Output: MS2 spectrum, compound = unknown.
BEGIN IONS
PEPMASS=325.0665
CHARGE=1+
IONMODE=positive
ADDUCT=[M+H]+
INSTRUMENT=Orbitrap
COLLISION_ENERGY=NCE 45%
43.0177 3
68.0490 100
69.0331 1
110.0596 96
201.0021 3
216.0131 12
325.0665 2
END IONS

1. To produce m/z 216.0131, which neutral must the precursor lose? C6H7NO
2. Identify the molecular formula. C13H17BrN4O
3. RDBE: 7
4. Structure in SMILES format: Cc1noc(C)c1CN1CC(Cn2cc(Br)cn2)C1
5. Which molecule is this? 4-({3-[(4-bromo-1H-pyrazol-1-yl)methyl]azetidin-1-yl}methyl)-3,5-dimethyl-1,2-oxazole
